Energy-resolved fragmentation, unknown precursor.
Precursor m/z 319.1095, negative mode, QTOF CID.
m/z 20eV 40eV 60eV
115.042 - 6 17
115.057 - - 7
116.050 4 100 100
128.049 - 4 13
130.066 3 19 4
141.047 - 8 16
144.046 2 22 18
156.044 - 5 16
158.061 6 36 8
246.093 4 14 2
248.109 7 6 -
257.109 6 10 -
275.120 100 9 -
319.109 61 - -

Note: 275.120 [C18H15N2O-] is the top peak at low CE, replaced by 116.050 [C8H6N-] once the energy is high.
{"adduct": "[M-H]-", "formula": "C19H16N2O3", "smiles": "N#CCc1cccc(C(=O)N2Cc3ccccc3CC2C(=O)O)c1"}
